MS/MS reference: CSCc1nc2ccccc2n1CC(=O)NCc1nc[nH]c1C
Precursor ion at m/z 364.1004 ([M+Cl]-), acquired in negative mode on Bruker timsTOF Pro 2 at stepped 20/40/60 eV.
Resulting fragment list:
234.071 100 C11H12N3OS-
328.124 24 C16H18N5OS-
188.083 7 C10H10N3O-
161.017 4
364.099 4
176.041 4 C9H8N2S-
219.048 3
Ion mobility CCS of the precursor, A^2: 187.9
